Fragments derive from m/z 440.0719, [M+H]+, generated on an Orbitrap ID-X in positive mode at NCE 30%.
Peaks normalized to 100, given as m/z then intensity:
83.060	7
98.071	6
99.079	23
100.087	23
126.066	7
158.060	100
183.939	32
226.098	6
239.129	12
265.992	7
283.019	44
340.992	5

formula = C20H18BrN5O2
smiles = c1(Br)cncc(C(=O)N(C)CCc2noc(-c3cc4cc(C)ccc4[nH]3)n2)c1
name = 5-BROMO-N-METHYL-N-{2-[5-(5-METHYL-1H-INDOL-2-YL)-1,2,4-OXADIAZOL-3-YL]ETHYL}PYRIDINE-3-CARBOXAMIDE
